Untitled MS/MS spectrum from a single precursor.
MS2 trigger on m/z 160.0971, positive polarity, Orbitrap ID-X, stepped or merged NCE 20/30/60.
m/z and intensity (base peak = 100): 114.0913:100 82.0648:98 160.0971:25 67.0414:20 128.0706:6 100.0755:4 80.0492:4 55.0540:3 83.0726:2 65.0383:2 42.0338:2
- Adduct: [M+H]+
- Empirical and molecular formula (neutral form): C7H13NO3
- Origin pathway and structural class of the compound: Alkaloids; Ornithine alkaloids; Pyrrolidine alkaloids
- Which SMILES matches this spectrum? COC1CC(C(=O)O)N(C)C1
- Name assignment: (2S,4S)-4-Methoxy-1-methylpyrrolidine-2-carboxylic acid
- Which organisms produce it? Petiveria alliacea
